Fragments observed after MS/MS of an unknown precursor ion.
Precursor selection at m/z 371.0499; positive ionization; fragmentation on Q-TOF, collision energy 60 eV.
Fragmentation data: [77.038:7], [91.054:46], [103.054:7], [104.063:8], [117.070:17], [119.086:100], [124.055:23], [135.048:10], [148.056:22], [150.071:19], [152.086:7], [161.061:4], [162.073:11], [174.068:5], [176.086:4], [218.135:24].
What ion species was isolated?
[M+Na]+
Neutral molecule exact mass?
348.0602
What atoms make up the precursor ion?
C16H16N2NaO3S2+
What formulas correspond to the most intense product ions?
119.086 C9H11+, 117.070 C9H9+, 104.063 C8H8+, 91.054 C7H7+, 77.038 C6H5+
State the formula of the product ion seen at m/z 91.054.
C7H7+
Loss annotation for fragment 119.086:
C7H5N2NaO3S2
Can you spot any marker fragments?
91.054 = benzyl/tropylium; 77.038 = phenyl
What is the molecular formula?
C16H16N2O3S2
Calc. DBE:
10
What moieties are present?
benzene ring; thiophene
Resolved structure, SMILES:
Cc1cc(C)cc(CS(=O)(=O)Cc2noc(-c3ccsc3)n2)c1
Title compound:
3-{[(3,5-dimethylphenyl)methanesulfonyl]methyl}-5-(thiophen-3-yl)-1,2,4-oxadiazole
